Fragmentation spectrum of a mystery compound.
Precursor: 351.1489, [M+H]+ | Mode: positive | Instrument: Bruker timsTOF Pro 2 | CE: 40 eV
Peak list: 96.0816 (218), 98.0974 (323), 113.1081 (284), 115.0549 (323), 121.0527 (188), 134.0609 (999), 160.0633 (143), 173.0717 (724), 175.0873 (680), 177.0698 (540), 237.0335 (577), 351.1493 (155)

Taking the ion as [M+H]+, the neutral mass is 351.1489 - 1.0073 = 350.1416 Da.
Elemental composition C16H22N4O3S (+1.0 ppm, RDBE 8), picked from 71 formulas within 10 ppm.
Observed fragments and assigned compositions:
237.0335 C10H9N2O3S+, loss of C6H14N2
175.0873 C10H11N2O+, loss of C6H12N2O2S
173.0717 C10H9N2O+, loss of C6H14N2O2S
160.0633 C9H8N2O+, loss of C7H15N2O2S
113.1081 C6H13N2+, loss of C10H10N2O3S
98.0974 C6H12N+, loss of C10H11N3O3S
96.0816 C6H10N+, loss of C10H13N3O3S
For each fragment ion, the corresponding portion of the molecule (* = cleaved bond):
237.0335 *S(=O)(=O)c1cnn(-c2ccccc2OC)c1
175.0873 *c1cnn(-c2ccccc2OC)c1
173.0717 *c1cnn(-c2ccccc2OC)c1
160.0633 *Oc1ccccc1-n1cc(*)cn1
It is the C16H22N4O3S compound drawn as COc1ccccc1-n1cc(S(=O)(=O)NCC2CCCNC2)cn1.
Closely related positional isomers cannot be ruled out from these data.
